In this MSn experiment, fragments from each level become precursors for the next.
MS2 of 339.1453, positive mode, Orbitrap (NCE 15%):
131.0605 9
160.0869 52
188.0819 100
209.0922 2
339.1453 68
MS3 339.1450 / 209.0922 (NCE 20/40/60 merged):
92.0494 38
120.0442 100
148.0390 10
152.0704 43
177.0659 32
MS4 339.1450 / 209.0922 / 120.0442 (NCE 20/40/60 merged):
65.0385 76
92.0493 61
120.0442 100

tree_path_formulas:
C18H19N4O3+, minus C8H6N2 gives C10H13N2O3+, minus C3H7NO2 gives C7H6NO+
{"adduct": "[M+H]+", "formula": "C18H18N4O3", "smiles": "COC(=O)c1ccccc1NC(=O)CNCn1cnc2ccccc21"}
